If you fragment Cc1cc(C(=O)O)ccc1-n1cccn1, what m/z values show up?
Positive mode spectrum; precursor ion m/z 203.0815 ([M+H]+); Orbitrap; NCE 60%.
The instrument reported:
<mz_values>65.0383 77.0383 79.0540 89.0384 91.0540 95.0490 103.0540 105.0697 107.0490 115.0541 117.0572 118.0650 130.0651 132.0807 142.0526 157.0761</mz_values>
<intensity_values>25.2 17.1 29.1 12.2 68.2 39.8 14.1 17.4 31.9 13.9 100.0 12.0 30.0 9.9 9.5 10.8</intensity_values>
